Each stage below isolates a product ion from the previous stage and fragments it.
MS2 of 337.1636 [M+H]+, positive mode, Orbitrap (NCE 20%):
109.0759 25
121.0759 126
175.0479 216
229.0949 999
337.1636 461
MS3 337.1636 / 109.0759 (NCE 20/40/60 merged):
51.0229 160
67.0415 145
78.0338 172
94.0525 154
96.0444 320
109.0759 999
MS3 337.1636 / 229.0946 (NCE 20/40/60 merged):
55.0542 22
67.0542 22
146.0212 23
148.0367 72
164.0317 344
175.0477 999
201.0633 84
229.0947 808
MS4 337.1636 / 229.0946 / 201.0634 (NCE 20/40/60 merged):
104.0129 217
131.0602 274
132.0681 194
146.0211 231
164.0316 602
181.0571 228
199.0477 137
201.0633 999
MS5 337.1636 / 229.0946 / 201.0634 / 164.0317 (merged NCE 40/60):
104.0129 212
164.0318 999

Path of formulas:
C17H20F3N4+, minus C11H11F3N2 gives C6H9N2+
C17H20F3N4+, minus C6H8N2 gives C11H12F3N2+, minus C2H4 gives C9H8F3N2+, minus FH4N gives C9H4F2N+
formula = C17H19F3N4
smiles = CN(c1ccccn1)C1CCN(c2ccc(C(F)(F)F)cn2)CC1
name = N-methyl-N-{1-[5-(trifluoromethyl)pyridin-2-yl]piperidin-4-yl}pyridin-2-amine
